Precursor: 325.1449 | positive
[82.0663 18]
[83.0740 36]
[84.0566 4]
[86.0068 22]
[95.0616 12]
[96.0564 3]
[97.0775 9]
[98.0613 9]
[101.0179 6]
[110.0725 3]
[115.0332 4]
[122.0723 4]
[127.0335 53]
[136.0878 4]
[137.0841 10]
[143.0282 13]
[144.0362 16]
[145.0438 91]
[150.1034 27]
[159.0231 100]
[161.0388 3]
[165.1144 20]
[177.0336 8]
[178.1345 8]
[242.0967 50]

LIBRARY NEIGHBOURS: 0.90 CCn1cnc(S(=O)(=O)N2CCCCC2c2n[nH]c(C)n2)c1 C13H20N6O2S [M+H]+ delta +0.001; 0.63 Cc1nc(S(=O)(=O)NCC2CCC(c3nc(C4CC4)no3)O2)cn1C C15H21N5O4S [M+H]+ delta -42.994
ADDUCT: [M+H]+
NEUTRAL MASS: 324.1368
CANDIDATE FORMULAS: C15H23F3O2S (+1.7 ppm), C13H20N6O2S (+2.4 ppm), C7H20ClF3N8O (-7.5 ppm); 49 CHNOPSFCl formulas within 10 ppm
FORMULA: C13H20N6O2S
SMILES: Cc1nc(C2CCCCN2S(=O)(=O)c2cn(C)c(C)n2)n[nH]1
INSTRUMENT: Bruker timsTOF Pro 2
COLLISION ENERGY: 40 eV
CCS: 172.2
